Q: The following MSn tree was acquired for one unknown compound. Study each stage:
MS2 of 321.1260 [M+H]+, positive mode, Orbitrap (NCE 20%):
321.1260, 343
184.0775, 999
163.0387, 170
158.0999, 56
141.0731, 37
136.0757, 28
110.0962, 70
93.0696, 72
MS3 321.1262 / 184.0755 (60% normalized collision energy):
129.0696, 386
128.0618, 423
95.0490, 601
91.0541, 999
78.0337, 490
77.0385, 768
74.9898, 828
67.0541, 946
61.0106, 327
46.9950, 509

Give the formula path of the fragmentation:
C16H21N2O3S+, minus C4H11NO2S gives C12H10NO+
- What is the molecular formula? C16H20N2O3S
- Deduced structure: CSC1CC2CCC(C1)N2C(=O)Nc1ccc2c(c1)OCO2
